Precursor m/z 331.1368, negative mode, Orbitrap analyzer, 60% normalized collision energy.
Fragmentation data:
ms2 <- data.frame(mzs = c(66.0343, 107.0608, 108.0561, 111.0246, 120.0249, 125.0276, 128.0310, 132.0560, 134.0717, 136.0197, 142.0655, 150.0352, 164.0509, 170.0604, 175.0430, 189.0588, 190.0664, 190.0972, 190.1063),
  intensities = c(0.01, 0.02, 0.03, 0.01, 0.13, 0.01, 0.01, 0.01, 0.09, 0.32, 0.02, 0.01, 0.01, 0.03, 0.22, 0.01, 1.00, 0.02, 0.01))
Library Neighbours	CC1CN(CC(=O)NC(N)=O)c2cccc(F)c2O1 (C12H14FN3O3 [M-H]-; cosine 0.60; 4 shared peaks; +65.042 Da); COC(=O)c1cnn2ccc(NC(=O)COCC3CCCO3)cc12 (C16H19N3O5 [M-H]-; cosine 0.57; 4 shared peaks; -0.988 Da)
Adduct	[M-H]-
Neutral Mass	332.1449
Formula	C17H18F2N4O
Fragments	170.0604 C11H8NO-; 134.0717 C7H8N3-; 120.0249 C7H3FN-
Groups	amide; benzene ring; piperidine; aryl fluoride
Smiles	n1nc(C)ccc1N1CCCC(C(=O)Nc2ccc(F)cc2F)C1
